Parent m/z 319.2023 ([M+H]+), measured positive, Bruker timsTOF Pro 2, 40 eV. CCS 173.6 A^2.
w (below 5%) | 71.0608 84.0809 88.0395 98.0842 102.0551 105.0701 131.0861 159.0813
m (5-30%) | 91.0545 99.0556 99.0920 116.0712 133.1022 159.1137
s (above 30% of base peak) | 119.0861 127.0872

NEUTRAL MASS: 318.1943
PRECURSOR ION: C18H27N2O3+
DIAGNOSTIC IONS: 91.0545 = benzyl/tropylium
FORMULA: C18H26N2O3
RDBE: 7
SMILES: COC(=O)N1CCCN(C(=O)CCc2ccc(C)cc2C)CC1
